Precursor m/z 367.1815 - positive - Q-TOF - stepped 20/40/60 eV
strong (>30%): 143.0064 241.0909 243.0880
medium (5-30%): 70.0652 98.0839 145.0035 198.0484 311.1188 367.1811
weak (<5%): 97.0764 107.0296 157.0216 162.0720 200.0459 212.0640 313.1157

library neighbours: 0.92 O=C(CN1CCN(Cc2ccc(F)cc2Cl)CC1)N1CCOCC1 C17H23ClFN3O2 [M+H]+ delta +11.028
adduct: [M+H]+
neutral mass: 366.1735
formula: C17H24ClFN6
neutral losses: C4H8 (butene) to 311.1188
rdbe: 8
groups: tertiary amine, benzene ring, piperazine, aryl fluoride, aryl chloride
smiles: C1CN(Cc2nnnn2C(C)(C)C)CCN1Cc1ccc(F)cc1Cl
name: 1-[(1-tert-butyl-1H-1,2,3,4-tetrazol-5-yl)methyl]-4-[(2-chloro-4-fluorophenyl)methyl]piperazine
